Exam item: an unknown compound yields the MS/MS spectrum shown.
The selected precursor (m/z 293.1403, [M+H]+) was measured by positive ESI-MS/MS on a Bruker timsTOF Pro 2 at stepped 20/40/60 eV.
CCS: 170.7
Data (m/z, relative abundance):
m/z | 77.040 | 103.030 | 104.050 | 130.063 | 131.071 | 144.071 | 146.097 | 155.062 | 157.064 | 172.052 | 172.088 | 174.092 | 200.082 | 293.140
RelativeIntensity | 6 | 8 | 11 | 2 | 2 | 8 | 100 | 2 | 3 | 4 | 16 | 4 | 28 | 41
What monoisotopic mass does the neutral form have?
292.1324
What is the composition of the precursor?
C17H17N4O+
Q: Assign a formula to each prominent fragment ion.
200.082 C11H10N3O+; 174.092 C11H12NO+; 172.088 C10H10N3+; 172.052 C9H6N3O+; 146.097 C10H12N+; 104.050 C7H6N+; 103.030 C6H3N2+; 77.040 C6H5+
m/z 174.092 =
C11H12NO+
Going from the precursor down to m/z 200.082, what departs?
C6H7N
Marker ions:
77.040 = phenyl
What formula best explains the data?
C17H16N4O
Rings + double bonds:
12
Notes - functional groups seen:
lactam, nitrile, benzene ring, pyridine
Assigned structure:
N#Cc1cccnc1NC1CCCN(c2ccccc2)C1=O
